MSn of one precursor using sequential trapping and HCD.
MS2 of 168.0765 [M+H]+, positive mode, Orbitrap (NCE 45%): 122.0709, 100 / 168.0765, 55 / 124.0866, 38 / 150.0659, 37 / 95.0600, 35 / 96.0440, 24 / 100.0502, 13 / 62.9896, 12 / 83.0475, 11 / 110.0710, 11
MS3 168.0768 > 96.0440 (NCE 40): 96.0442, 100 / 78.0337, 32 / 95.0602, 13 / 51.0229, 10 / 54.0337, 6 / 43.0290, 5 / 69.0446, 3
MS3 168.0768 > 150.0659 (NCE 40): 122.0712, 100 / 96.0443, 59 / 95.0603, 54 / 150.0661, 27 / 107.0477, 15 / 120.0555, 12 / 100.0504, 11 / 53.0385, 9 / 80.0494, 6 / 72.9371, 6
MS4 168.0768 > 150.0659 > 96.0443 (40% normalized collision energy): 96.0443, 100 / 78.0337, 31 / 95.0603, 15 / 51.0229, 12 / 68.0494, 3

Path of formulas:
C7H10N3O2+ -(H2O)-> C7H8N3O+ -(C2H2N2)-> C5H6NO+
{"formula": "C7H9N3O2", "smiles": "O=C(O)C1CCc2nncn2C1"}
